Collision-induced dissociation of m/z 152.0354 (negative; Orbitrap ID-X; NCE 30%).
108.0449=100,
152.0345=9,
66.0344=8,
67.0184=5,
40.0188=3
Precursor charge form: [M-H]-
Molecular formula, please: C7H7NO3
Q: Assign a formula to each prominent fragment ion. 108.0449 C6H6NO-
Losses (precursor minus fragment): CO2 (carbon dioxide) to 108.0449
Resolved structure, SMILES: Oc1cc(N)ccc1C(=O)O
Q: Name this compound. 4-Aminosalicylic acid
